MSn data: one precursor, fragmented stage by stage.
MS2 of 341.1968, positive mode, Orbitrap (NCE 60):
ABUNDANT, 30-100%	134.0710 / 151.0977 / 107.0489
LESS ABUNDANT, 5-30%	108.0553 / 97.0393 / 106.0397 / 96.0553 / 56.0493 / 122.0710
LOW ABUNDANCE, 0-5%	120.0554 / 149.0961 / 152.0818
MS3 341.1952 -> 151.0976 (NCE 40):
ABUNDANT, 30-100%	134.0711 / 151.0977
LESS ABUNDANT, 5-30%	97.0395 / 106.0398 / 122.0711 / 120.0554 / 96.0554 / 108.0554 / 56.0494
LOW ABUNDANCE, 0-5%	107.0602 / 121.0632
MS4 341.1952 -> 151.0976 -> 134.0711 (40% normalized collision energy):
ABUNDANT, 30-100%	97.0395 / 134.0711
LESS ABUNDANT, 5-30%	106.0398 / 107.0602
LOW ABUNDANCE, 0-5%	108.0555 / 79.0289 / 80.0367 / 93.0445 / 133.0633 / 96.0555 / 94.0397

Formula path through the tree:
C19H25N4O2+ -(C12H14O2)-> C7H11N4+ -(H3N)-> C7H8N3+
- Adduct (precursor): [M+H]+
- Which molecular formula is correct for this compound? C19H24N4O2
- Inferred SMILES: CCCOc1ccc(CCC(=O)N2CC(Nc3ncccn3)C2)cc1
